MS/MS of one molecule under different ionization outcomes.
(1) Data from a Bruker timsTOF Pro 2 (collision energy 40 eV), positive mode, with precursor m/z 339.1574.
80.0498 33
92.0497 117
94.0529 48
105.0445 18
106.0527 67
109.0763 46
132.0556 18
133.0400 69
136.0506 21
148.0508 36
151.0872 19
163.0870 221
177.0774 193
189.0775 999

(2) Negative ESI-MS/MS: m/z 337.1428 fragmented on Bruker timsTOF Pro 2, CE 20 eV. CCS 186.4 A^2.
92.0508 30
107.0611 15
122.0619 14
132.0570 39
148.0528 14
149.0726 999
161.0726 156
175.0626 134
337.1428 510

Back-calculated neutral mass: 338.1501 from 339.1574 as [M+H]+; 338.1501 from 337.1428 as [M-H]-.
- Give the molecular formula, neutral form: C17H18N6O2
- Give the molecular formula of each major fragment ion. from the [M+H]+ precursor, 189.0775 C9H9N4O+, 177.0774 C8H9N4O+, 163.0870 C9H11N2O+, 133.0400 C7H5N2O+, 92.0497 C6H6N+
- SMILES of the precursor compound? Cc1noc(-c2cccnc2NCCC(=O)NCc2ccncc2)n1
